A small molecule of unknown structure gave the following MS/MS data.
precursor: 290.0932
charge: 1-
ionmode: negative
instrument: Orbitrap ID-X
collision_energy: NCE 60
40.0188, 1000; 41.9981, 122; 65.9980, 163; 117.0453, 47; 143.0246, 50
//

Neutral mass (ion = [M-H]-): 290.0932 + 1.0073 = 291.1005 Da.
Formula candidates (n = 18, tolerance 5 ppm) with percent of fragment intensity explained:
C17H13N3O2 -1.0 ppm, 100%
C9H17N5O4S +1.2 ppm, 100%
C8H15FN7O2P -1.4 ppm, 100%
C10H10FN9O +4.3 ppm, 100%
C14H14FN3O3 -5.0 ppm, 100%
Result: C17H13N3O2 (-1.0 ppm, RDBE 13). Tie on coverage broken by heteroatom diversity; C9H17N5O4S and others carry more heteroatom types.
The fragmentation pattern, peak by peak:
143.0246 C8H3N2O-, loss of C9H9NO
117.0453 C7H5N2-, loss of C10H7NO2
65.9980 C3NO-, loss of C14H12N2O
41.9981 CNO-, loss of C16H12N2O; cyanate
40.0188 C2H2N-, loss of C15H10N2O2
Which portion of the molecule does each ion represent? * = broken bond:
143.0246 *C(=O)Nc1cccc(C#N)c1
117.0453 *Nc1cccc(C#N)c1
65.9980 *C1=NOC(*)C1
Match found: C17H13N3O2 / N#Cc1cccc(NC(=O)C2=NOC(c3ccccc3)C2)c1
